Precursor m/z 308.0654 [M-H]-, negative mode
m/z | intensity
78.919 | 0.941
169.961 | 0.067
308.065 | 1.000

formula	C15H20BrNO
smiles	c1ccc(NC(=O)CCC2CCCCC2)cc1Br
instrument	Orbitrap ID-X, MSn scans merged into one pseudo-MS2
collision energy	stepped or merged NCE 20/40/60
